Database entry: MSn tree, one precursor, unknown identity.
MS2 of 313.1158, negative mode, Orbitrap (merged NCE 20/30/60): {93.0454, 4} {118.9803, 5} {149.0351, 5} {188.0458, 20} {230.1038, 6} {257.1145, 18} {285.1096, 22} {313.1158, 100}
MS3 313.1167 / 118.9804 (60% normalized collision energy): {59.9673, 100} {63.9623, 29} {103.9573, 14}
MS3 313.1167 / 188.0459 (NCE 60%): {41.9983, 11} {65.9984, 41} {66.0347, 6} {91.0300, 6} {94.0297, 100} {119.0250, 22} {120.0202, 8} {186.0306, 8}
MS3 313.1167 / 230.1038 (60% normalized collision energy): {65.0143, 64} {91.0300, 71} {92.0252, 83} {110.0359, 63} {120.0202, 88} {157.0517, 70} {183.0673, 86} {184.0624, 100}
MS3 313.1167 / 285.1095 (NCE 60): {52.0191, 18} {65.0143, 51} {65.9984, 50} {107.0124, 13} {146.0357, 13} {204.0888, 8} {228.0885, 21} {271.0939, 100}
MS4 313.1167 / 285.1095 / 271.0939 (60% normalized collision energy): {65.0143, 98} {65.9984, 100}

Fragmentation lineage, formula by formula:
C13H13N8O2-, minus C2HN3O gives C11H12N5O-
C13H13N8O2-, minus N2 gives C13H13N6O2-, minus CH2 gives C12H11N6O2-
Adduct	[M-H]-
Formula	C13H14N8O2
Class	Amines
Name	Molidustat
Smiles	O=c1c(-n2ccnn2)c[nH]n1-c1cc(N2CCOCC2)ncn1
